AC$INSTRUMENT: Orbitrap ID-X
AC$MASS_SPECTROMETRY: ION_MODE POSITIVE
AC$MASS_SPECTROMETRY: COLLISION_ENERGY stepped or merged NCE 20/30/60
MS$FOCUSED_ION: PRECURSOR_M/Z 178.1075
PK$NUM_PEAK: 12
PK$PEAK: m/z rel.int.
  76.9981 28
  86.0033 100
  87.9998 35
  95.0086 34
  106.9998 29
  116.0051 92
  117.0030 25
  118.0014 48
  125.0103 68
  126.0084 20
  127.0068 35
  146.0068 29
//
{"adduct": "[M+H-H2O]+", "formula": "C7H17NO5", "class": "Organic oxygen compounds > Organooxygen compounds > Carbohydrates and carbohydrate conjugates", "groups": "alcohol, secondary amine", "smiles": "CNCC(O)C(O)C(O)C(O)CO", "name": "meglumine"}
